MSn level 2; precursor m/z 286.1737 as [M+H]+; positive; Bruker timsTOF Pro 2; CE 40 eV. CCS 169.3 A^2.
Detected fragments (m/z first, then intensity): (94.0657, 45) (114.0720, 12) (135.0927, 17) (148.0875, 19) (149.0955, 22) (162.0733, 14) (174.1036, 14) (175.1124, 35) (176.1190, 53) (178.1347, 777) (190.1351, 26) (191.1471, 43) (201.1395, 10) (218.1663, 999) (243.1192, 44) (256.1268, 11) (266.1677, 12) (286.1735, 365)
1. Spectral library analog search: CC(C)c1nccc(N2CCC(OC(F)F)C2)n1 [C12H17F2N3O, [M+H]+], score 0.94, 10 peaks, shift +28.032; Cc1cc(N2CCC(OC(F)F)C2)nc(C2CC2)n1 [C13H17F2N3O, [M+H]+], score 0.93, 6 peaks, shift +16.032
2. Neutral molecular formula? C14H21F2N3O
3. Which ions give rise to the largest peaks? 243.1192 C11H15F2N3O+
4. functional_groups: pyrrolidine; pyrimidine
5. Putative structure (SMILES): CCCCc1nc(C)cc(N2CCC(OC(F)F)C2)n1
